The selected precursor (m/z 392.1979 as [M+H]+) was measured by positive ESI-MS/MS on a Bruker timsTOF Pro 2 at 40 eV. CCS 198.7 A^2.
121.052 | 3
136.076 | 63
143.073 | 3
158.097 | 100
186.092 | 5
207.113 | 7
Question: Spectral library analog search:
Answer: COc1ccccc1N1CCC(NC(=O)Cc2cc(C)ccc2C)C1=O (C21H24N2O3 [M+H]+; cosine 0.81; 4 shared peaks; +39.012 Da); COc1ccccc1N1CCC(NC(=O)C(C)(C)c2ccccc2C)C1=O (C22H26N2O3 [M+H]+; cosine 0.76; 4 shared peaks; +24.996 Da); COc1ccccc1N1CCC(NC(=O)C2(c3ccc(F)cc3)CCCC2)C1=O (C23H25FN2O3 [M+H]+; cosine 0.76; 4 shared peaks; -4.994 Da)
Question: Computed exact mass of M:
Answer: 391.1896
Question: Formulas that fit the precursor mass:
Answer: C18H28F3N3OS (+0.3 ppm), C11H28F2N7O4P (-0.6 ppm), C23H25N3O3 (+2.6 ppm), C15H26F5N3O3 (+3.0 ppm); 78 CHNOPSFCl formulas within 10 ppm
Question: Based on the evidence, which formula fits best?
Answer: C23H25N3O3
Question: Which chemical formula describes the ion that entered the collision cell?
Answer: C23H26N3O3+
Question: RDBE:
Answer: 13
Question: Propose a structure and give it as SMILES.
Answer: CCc1cccc2c(CC(=O)NC3CCN(c4ccccc4OC)C3=O)c[nH]c12
